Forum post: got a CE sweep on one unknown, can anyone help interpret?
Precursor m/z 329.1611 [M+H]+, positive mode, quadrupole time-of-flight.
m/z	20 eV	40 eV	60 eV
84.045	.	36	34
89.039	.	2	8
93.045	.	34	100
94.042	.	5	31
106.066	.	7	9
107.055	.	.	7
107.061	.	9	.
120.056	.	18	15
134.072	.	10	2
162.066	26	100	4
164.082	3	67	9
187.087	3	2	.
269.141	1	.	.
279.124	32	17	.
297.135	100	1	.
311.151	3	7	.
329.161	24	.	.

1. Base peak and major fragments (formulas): 297.135 C16H17N4O2+, 279.124 C16H15N4O+, 164.082 C8H10N3O+, 162.066 C8H8N3O+, 134.072 C7H8N3+, 120.056 C6H6N3+, 94.042 C4H4N3+, 84.045 C4H6NO+
2. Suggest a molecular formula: C17H20N4O3
3. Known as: N-[3-(methoxymethyl)phenyl]-2-(morpholin-4-yl)pyrimidine-4-carboxamide
4. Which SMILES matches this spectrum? COCc1cccc(NC(=O)c2ccnc(N3CCOCC3)n2)c1
